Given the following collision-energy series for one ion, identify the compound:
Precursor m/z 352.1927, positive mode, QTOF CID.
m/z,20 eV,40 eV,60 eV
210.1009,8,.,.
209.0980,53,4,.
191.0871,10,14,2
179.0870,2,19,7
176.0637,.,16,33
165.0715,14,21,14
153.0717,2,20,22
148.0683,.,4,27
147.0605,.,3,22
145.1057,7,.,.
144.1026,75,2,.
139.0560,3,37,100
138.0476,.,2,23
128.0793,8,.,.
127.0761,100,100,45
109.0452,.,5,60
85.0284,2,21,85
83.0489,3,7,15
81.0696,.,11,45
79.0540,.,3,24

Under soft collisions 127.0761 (C7H11O2+) leads; under hard collisions 139.0560 (C8H8FO+) leads.
ADDUCT	[M+H]+
FRAGMENTS	209.0980 C12H14FO2+; 191.0871 C12H12FO+; 179.0870 C11H12FO+; 176.0637 C11H9FO+; 165.0715 C10H10FO+; 153.0717 C9H10FO+; 148.0683 C10H9F+; 147.0605 C10H8F+
FORMULA	C19H26FNO4
SMILES	COc1cccc(C2(NC(=O)CCC3CCCO3)CCOCC2)c1F
